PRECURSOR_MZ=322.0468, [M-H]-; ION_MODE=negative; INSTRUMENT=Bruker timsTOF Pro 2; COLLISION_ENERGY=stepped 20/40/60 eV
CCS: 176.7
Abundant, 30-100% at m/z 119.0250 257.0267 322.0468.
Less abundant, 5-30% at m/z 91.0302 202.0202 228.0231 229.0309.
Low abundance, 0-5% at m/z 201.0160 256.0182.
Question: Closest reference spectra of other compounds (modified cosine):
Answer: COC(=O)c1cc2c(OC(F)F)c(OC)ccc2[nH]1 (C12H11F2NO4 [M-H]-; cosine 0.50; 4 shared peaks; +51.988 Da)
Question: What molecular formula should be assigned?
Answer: C14H11F2N3O2S
Question: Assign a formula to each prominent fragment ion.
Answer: 257.0267 C12H7N3O2S-, 228.0231 C11H6N3OS-
Question: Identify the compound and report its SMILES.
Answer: Cc1csc2nc(-c3ccc(OCC(F)F)cn3)[nH]c(=O)c12
